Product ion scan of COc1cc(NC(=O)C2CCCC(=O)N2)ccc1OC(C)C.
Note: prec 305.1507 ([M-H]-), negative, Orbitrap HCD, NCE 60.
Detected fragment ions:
ms2 = [(121.0163, 94), (122.0242, 46, "C6H4NO2-"), (149.0112, 999), (150.0191, 88), (164.0346, 110, "C8H6NO3-"), (204.0657, 40, "C11H10NO3-"), (247.0717, 89, "C12H11N2O4-")]
